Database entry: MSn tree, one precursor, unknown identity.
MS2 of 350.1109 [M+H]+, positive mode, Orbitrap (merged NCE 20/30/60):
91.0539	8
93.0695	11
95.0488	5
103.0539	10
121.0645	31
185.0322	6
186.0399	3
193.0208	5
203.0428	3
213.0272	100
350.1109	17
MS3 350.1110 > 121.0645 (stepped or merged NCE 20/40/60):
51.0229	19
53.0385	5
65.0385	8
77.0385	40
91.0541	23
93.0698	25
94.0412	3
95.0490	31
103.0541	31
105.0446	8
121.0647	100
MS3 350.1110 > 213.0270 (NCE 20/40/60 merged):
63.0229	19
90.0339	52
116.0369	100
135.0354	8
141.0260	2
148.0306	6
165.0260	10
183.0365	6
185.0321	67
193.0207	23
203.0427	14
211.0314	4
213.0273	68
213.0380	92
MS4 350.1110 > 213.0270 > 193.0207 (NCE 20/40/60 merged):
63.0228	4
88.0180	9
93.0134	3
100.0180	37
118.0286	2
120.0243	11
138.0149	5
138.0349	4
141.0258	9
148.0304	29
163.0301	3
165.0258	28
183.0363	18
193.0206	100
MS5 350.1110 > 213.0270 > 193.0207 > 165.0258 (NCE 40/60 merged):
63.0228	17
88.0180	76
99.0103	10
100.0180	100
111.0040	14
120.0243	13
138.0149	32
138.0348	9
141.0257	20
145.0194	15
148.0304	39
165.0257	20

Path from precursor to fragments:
C17H15F3N3O2+ -(C9H6F3N3O)-> C8H9O+
C17H15F3N3O2+ -(C8H11NO)-> C9H4F3N2O+ -(FH)-> C9H3F2N2O+ -(CO)-> C8H3F2N2+
- What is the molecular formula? C17H14F3N3O2
- Annotated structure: O=C(NCCc1ccc(O)cc1)c1ccc2nc(C(F)(F)F)[nH]c2c1
